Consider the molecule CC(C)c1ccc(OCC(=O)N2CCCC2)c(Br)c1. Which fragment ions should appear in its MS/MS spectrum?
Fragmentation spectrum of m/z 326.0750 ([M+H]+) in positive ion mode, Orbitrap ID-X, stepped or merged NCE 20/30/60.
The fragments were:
strong (>30%): 85.0519 [C4H7NO+] 113.0833 [C6H11NO+] 326.0748 [C15H21BrNO2+]
medium (5-30%): 42.0337 [C2H4N+] 43.0415 [C2H5N+] 70.0649 [C4H8N+] 71.0727 [C4H9N+] 72.0805 [C4H10N+] 84.0805 [C5H10N+] 112.0755 [C6H10NO+] 284.0282 [C12H15BrNO2+]
weak (<5%): 184.9596 [C7H6BrO+]
